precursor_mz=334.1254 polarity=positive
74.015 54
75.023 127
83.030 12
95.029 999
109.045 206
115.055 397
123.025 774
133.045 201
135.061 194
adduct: [M+H]+
candidate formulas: C9H20FN3O9 (-0.7 ppm), C18H17F2NO3 (+1.4 ppm), C9H23N3O8S (-7.4 ppm), C24H15NO (+8.3 ppm), C16H16F5NO (+8.8 ppm); 61 CHNOPSFCl formulas within 10 ppm
formula: C18H17F2NO3
groups: ester; amide; methoxy; benzene ring; aryl fluoride
smiles: COC(=O)C(CNC(=O)c1ccc(F)cc1)Cc1ccc(F)cc1
instrument: Bruker timsTOF Pro 2
collision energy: 60 eV
ccs: 171.3
